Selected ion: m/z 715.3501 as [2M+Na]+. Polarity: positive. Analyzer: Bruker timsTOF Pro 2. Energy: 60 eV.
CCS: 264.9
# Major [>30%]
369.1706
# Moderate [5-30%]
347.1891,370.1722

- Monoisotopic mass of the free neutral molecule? 346.1794
- Proposed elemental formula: C21H22N4O
- Deduce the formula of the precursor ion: C42H44N8NaO2+
